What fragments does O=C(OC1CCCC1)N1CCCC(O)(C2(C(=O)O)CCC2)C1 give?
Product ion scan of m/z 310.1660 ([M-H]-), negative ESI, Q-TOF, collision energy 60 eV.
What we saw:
Intense, 30-100% at m/z 71.015 [C3H3O2-] / 99.045 [C5H7O2-] / 83.053.
Moderate, 5-30% at m/z 106.066 [C7H8N-].
CCS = 173.5
